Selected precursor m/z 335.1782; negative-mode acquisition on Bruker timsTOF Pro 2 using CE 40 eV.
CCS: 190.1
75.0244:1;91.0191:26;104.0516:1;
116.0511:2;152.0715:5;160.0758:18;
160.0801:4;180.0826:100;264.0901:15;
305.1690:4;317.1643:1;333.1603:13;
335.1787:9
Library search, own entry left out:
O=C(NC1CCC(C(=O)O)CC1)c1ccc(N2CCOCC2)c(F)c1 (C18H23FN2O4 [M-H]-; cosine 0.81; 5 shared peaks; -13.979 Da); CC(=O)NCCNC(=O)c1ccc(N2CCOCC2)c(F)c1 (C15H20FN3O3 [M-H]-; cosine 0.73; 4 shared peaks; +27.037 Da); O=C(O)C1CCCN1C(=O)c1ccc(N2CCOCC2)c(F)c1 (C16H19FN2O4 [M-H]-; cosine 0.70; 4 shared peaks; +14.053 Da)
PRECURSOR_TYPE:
[M-H]-
Possible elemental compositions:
C18H25FN2O3 (+1.7 ppm), C12H26FN6O2P (+4.7 ppm), C13H28N4O4S (+7.0 ppm), C16H25ClN6 (+7.6 ppm), C16H33O3PS (-9.9 ppm); 32 CHNOPSFCl formulas within 10 ppm
Formula:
C18H25FN2O3
Q: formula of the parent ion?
C18H24FN2O3-
Functional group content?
amide, alcohol, aniline nitrogen, benzene ring, morpholine, aryl fluoride
Putative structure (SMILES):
O=C(NC(CO)C1CCCC1)c1ccc(N2CCOCC2)c(F)c1
